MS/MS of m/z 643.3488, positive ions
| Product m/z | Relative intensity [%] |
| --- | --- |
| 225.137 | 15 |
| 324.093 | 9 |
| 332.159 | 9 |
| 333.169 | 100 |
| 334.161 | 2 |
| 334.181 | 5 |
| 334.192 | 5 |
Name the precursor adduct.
[2M+Na]+
Which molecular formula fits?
C18H22N4O
Which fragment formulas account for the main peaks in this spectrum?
333.169 C18H22N4NaO+, 225.137 C15H17N2+
From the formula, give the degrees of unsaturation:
10
Structure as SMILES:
O=C(Cc1ccn[nH]1)N1CCCC1CN1CCc2ccccc21
Instrument:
Bruker timsTOF Pro 2
CE:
60 eV
Collision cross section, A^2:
239.7
